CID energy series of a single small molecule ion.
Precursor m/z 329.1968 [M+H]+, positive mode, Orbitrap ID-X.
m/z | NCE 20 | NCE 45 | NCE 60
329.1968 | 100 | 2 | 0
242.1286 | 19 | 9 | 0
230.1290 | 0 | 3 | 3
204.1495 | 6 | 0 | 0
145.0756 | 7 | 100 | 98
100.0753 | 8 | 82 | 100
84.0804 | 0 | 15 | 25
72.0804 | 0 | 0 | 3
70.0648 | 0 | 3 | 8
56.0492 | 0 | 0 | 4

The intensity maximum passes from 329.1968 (C18H25N4O2+) at low energy to 100.0753 (C5H10NO+) at high energy.
FRAGMENTS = 242.1286 C14H16N3O+; 145.0756 C9H9N2+; 100.0753 C5H10NO+; 84.0804 C5H10N+
FORMULA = C18H24N4O2
SMILES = O=C(Cn1c(CN2CCOCC2)nc2ccccc21)N1CCCC1
